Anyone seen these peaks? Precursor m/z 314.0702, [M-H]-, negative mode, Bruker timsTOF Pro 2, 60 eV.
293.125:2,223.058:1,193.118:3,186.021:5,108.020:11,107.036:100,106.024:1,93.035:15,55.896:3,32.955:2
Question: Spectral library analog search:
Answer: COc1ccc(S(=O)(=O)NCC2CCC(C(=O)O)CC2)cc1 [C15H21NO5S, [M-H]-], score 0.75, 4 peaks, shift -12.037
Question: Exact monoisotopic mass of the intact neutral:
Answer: 315.0777
Question: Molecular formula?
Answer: C13H17NO6S
Question: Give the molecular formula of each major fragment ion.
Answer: 108.020 C6H4O2-, 93.035 C6H5O-
Question: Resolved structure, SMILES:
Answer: C(=O)(O)CC1CN(S(=O)(=O)c2ccccc2OC)CCO1
